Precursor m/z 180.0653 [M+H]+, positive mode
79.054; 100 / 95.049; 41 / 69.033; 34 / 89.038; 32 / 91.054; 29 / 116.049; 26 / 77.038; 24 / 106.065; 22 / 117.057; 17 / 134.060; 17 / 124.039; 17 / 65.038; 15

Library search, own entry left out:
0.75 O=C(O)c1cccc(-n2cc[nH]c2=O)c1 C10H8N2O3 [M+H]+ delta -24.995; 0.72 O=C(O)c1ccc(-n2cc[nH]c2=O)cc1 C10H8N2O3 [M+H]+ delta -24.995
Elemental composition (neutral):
C9H9NO3
Identify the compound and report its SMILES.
O=C(O)c1cc(C2CC2)[nH]c(=O)c1
Which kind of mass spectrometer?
Orbitrap ID-X
Which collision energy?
NCE 60%
